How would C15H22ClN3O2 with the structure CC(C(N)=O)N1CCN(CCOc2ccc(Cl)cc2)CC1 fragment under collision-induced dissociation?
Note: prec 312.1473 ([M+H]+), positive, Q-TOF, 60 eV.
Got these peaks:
97.0766:100[C5H9N2+] 84.0810:62[C5H10N+] 91.0544:49[C7H7+] 111.0923:34[C6H11N2+] 125.1077:32[C7H13N2+] 111.0005:29[C6H4Cl+] 113.1074:25[C6H13N2+] 82.0653:22[C5H8N+] 127.0313:20[C7H8Cl+] 112.0995:19[C6H12N2+] 155.0263:18[C8H8ClO+] 120.0578:17
